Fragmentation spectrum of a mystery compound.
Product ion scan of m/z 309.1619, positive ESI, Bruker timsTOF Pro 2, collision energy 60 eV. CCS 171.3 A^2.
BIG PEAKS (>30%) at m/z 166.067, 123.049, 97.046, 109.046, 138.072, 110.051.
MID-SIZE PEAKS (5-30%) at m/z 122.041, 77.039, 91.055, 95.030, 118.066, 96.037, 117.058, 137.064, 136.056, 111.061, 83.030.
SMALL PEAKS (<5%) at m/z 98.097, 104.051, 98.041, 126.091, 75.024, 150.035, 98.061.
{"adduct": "[M+H]+", "formula": "C16H21FN2O3", "smiles": "CCN1CC(COC(=O)c2ccc(N(C)C)cc2F)CC1=O"}
